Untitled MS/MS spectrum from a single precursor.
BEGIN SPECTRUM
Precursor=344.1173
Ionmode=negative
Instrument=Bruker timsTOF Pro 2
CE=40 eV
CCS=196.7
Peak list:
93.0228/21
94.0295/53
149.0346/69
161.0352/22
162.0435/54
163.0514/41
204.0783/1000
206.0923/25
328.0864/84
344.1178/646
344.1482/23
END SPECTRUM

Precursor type [M-H]-; M(neutral) = 344.1173 + 1.0073 = 345.1246 Da.
Formula: C18H20ClN3O2, +0.5 ppm, RDBE 10 (one of 64 candidates at 10 ppm).
Main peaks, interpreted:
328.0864 C17H15ClN3O2-, loss of CH4
204.0783 C10H10N3O2-, loss of C8H9Cl
163.0514 C8H7N2O2-, loss of C10H12ClN
149.0346 C7H5N2O2-, loss of C11H14ClN
94.0295 C5H4NO-, loss of C13H15ClN2O
Structural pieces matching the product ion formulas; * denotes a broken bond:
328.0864 *C(c1ccc(Cl)cc1)N1CCN(C(=O)c2cc[nH]c(=O)c2)CC1
204.0783 *N1CCN(C(=O)c2cc[nH]c(=O)c2)CC1
94.0295 *c1cc[nH]c(=O)c1
Identification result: 4-{4-[1-(4-chlorophenyl)ethyl]piperazine-1-carbonyl}-1,2-dihydropyridin-2-one (C18H20ClN3O2) with SMILES CC(c1ccc(Cl)cc1)N1CCN(C(=O)c2cc[nH]c(=O)c2)CC1.
